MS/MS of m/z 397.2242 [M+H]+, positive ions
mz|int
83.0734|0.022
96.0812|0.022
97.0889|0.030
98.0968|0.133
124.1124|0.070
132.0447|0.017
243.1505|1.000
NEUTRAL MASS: 396.2161
FORMULA: C22H28N4O3
SMILES: N#Cc1cccc(OCCCN2CCCCC2c2nnc(C3CCOCC3)o2)c1
INSTRUMENT: Bruker timsTOF Pro 2
COLLISION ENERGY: 20/40/60 eV combined
CCS: 203.1
